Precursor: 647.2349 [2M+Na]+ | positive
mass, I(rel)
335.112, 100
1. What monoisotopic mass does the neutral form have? 312.1222
2. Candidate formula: C16H16N4O3
3. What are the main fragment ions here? 335.112 C16H16N4NaO3+
4. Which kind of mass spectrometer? Bruker timsTOF Pro 2
5. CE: 40 eV
6. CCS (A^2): 248.5
